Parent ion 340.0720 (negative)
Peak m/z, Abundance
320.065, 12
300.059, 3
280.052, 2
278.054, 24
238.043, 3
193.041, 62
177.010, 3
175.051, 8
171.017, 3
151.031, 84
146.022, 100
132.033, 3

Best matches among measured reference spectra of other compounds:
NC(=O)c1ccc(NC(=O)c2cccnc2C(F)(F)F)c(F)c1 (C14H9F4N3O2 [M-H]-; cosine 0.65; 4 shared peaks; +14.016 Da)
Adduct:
[M-H]-
Proposed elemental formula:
C15H11F4N3O2
Main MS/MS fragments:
320.065 C15H9F3N3O2-, 278.054 C13H7F3N3O-, 193.041 C9H6FN2O2-, 151.031 C7H4FN2O-, 146.022 C6H3F3N-
Output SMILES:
CC(=O)Nc1ccc(F)c(NC(=O)c2cccnc2C(F)(F)F)c1
Instrument:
Bruker timsTOF Pro 2
Which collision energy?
40 eV
Collision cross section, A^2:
174.0
